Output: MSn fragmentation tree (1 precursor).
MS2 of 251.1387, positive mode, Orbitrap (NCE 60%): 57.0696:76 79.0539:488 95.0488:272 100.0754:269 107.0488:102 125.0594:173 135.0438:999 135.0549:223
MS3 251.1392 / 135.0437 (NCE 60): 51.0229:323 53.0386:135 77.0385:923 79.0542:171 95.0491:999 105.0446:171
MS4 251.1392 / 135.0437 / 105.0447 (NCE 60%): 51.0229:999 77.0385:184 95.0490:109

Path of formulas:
C13H19N2O3+, minus C5H12N2O gives C8H7O2+
adduct	[M+H]+
formula	C13H18N2O3
smiles	Cc1cc(C(=O)NCCCCC(N)=O)ccc1O
